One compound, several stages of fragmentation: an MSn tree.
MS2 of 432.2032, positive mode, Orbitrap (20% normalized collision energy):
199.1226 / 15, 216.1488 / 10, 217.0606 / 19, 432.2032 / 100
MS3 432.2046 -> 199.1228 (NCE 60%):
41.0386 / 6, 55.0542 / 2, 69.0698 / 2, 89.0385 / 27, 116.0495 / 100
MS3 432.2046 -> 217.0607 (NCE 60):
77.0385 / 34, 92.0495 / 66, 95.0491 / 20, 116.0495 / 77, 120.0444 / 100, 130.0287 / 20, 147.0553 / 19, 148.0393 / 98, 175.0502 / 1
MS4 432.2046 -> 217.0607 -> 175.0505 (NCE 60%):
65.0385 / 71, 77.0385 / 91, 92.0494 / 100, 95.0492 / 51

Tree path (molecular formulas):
C24H26N5O3+ -(C11H11N3O3)-> C13H15N2+
C24H26N5O3+ -(C13H17N3)-> C11H9N2O3+ -(C2H2O)-> C9H7N2O2+
Precursor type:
[M+H]+
Formula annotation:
C24H25N5O3
Any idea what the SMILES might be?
N#Cc1ccc(CN2CCC(NC(=O)CC3NC(=O)c4ccccc4NC3=O)CC2)cc1
